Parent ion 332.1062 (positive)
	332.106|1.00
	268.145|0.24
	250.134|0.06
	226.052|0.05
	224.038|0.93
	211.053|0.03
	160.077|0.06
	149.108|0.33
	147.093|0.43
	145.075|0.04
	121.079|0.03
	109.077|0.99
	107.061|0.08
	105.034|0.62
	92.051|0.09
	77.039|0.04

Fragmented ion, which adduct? [M+H]+. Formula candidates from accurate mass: C16H17N3O3S (-0.4 ppm), C11H18ClN7OS (+2.2 ppm), C10H20Cl2FN5O2 (+3.4 ppm), C11H17F4N3O2S (+3.5 ppm), C13H16ClF2N5O (-6.7 ppm); 66 CHNOPSFCl formulas within 10 ppm. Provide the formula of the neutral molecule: C16H17N3O3S. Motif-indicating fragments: 105.034 = benzoyl; 77.039 = phenyl. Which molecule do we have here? 1-benzoyl-N-[(pyridin-2-yl)methyl]azetidine-3-sulfonamide. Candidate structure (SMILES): C1(S(=O)(=O)NCc2ccccn2)CN(C(=O)c2ccccc2)C1. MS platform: Bruker timsTOF Pro 2. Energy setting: 20 eV. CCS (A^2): 170.3.
